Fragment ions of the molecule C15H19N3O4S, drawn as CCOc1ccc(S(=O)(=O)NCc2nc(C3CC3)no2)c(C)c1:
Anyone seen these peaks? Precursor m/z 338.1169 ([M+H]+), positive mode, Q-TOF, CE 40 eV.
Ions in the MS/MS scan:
{mz:77.039 | y:13; mz:79.055 | y:12; mz:91.054 | y:4; mz:107.049 | y:100; mz:123.045 | y:13; mz:135.081 | y:19; mz:151.076 | y:5; mz:199.043 | y:2}
